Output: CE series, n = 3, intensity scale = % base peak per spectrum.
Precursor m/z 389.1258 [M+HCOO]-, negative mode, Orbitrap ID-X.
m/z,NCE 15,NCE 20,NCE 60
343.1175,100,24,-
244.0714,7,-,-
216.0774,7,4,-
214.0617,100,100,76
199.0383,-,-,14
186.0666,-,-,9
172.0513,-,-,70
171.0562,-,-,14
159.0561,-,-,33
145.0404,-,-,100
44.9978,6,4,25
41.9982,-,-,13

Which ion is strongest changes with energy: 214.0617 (C11H8N3O2-) at the low end, 145.0404 (C8H5N2O-) at the high end.
1. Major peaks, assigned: 214.0617 C11H8N3O2-, 199.0383 C10H5N3O2-, 172.0513 C9H6N3O-, 171.0562 C10H7N2O-, 159.0561 C9H7N2O-, 145.0404 C8H5N2O-, 41.9982 CNO-
2. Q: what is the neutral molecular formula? C20H16N4O2
3. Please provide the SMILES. c1ccc2[nH]cc(CC3C(=O)NCc4nc5ccccc5c(=O)n43)c2c1
4. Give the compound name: Glyantrypine
